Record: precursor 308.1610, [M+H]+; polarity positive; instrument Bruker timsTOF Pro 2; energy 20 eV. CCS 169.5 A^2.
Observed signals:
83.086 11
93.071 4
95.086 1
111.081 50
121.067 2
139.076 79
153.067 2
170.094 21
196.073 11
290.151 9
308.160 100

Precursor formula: C15H22N3O4+
State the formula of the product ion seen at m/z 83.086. C6H11+
What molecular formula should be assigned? C15H21N3O4
Double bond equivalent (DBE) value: 7
Any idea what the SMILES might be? O=C(N1CCC(c2n[nH]c(=O)o2)CC1)C12CCCC1OCC2
